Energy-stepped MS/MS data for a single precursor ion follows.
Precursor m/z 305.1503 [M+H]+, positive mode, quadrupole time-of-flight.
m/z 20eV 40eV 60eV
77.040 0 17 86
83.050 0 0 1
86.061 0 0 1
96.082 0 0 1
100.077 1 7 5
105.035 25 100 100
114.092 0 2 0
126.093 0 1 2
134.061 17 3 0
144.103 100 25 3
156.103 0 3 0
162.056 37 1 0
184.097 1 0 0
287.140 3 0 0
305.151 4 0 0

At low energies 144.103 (C7H14NO2+) dominates the spectrum; 105.035 (C7H5O+) does so at high energies.
fragments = 162.056 C9H8NO2+, 144.103 C7H14NO2+, 134.061 C8H8NO+, 105.035 C7H5O+, 77.040 C6H5+
formula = C16H20N2O4
smiles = O=C(NCC(=O)N1CCOC2COCCC21)c1ccccc1
